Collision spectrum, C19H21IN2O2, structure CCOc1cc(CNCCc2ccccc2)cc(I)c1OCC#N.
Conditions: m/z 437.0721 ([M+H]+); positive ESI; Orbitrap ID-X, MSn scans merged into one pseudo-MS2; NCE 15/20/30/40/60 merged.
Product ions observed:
315.9829,100 <C11H11INO2+>;105.0334,35;231.9382,29 <C7H5IO+>;260.9408,23 <C8H6IO2+>;437.0719,20 <C19H22IN2O2+>;232.9460,17 <C7H6IO+>;51.0229,10;275.9642,9 <C9H9IO2+>;131.0491,8;121.0648,7;77.0385,6 <C6H5+>;78.0463,4 <C6H6+>;259.9566,4 <C8H7INO+>;103.0542,4 <C8H7+>;247.9332,4;65.0385,4
